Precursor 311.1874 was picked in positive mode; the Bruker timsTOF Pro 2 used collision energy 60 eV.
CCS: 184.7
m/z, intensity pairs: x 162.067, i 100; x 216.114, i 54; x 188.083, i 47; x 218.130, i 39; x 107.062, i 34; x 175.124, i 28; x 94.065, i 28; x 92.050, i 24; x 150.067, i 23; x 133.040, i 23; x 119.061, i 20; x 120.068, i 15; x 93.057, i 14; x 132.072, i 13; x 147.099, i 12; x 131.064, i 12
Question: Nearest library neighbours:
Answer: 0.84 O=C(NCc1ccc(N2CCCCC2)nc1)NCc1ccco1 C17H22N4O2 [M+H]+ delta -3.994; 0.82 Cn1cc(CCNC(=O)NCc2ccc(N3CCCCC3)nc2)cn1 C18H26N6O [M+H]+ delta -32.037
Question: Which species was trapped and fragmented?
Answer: [M+H]+
Question: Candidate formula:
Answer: C18H22N4O
Question: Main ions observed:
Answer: 216.114 C12H14N3O+; 188.083 C10H10N3O+; 162.067 C8H8N3O+
Question: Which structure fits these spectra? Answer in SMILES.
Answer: Cc1cccc(C(=O)NCc2ccc(N3CCCCC3)nc2)n1
